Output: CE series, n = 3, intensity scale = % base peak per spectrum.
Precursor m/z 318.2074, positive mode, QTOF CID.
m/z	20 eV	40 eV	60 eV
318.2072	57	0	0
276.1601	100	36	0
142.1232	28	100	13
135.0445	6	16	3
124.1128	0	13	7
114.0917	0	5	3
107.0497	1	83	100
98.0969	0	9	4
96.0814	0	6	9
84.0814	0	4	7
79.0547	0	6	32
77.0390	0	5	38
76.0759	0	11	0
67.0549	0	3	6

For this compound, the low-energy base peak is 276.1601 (C16H22NO3+) and the high-energy base peak is 107.0497 (C7H7O+).
ADDUCT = [M+H]+
FRAGMENTS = 276.1601 C16H22NO3+; 142.1232 C8H16NO+; 135.0445 C8H7O2+; 124.1128 C8H14N+; 107.0497 C7H7O+; 79.0547 C6H7+; 77.0390 C6H5+
FORMULA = C19H27NO3
SMILES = CC(C)Oc1ccccc1CC(=O)N1CCCOC2CCCC21
